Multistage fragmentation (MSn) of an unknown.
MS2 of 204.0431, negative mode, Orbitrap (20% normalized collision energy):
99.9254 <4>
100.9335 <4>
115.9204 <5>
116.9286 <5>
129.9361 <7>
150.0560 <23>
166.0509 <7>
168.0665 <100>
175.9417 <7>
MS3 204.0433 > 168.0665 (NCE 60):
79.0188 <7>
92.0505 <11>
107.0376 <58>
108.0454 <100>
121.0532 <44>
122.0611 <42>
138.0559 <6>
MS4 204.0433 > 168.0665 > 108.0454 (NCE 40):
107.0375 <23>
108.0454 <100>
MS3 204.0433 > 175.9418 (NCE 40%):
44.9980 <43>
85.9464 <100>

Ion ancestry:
C8H11ClNO3- -(ClH)-> C8H10NO3- -(C2H4O2)-> C6H6NO-
{"adduct": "[M+Cl]-", "formula": "C8H11NO3", "class": "Pyridoxines", "np_class": "Alkaloids; Nicotinic acid alkaloids", "smiles": "Cc1ncc(CO)c(CO)c1O", "name": "pyridoxine", "reported_from": "Homo sapiens, Escherichia coli"}
